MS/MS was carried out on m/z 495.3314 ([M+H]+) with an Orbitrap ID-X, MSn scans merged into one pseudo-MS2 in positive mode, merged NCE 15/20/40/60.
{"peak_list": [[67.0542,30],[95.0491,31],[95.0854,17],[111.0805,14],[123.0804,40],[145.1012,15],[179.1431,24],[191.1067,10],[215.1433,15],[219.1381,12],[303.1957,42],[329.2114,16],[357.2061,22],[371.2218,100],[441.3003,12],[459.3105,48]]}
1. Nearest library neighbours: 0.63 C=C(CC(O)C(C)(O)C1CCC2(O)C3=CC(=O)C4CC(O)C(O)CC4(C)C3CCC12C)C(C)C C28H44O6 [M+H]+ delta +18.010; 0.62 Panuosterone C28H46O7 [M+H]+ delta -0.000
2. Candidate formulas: C29H45ClF2N2 (+0.4 ppm), C28H46O7 (-0.5 ppm), C24H42F4N4O2 (-0.5 ppm), C28H50Cl2F2 (-3.3 ppm), C30H40F2N4 (+4.1 ppm); 44 CHNOPSFCl formulas within 5 ppm
3. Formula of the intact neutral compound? C28H46O7
4. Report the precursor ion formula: C28H47O7+
5. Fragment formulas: 459.3105 C28H43O5+, 371.2218 C23H31O4+, 303.1957 C19H27O3+, 123.0804 C8H11O+, 95.0491 C6H7O+
6. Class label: Lipids and lipid-like molecules > Steroids and steroid derivatives > Bile acids, alcohols and derivatives
7. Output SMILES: CC(CC(O)C(C)(O)C1CCC2(O)C3=CC(=O)C4CC(O)C(O)CC4(C)C3CCC12C)C(C)(C)O
8. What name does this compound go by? Makisteron-A
9. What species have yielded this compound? Taxus cuspidata, Rhaponticum carthamoides, Tinospora hainanensis and others
